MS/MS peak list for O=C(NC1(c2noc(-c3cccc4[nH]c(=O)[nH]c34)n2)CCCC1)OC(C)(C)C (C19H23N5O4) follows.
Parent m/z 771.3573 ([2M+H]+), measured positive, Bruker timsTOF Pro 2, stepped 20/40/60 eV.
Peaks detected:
330.120 (999), 286.130 (445), 269.104 (437), 84.081 (411), 161.035 (136), 386.182 (101)
CCS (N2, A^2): 270.6
